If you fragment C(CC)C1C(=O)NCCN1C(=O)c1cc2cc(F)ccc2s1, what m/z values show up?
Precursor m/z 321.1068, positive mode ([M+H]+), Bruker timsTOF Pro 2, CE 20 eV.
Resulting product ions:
[178.997, 117] = C9H4FOS+,[222.039, 1000] = C11H9FNOS+,[293.112, 484] = C15H18FN2OS+,[321.108, 69] = C16H18FN2O2S+
